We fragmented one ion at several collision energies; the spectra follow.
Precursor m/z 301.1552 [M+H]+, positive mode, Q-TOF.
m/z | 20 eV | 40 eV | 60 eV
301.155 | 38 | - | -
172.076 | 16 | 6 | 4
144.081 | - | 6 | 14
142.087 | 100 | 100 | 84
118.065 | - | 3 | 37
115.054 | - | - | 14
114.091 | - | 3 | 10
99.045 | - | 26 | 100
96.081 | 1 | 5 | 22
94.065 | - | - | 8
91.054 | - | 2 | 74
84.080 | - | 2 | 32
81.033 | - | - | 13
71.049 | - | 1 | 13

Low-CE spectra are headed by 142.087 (C7H12NO2+); high-CE spectra are headed by 99.045 (C5H7O2+).
- What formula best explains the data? C17H20N2O3
- Name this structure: 1-{[3-(4-methylphenyl)-1,2-oxazol-5-yl]methyl}piperidine-3-carboxylic acid
- Please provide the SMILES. Cc1ccc(-c2cc(CN3CCCC(C(=O)O)C3)on2)cc1
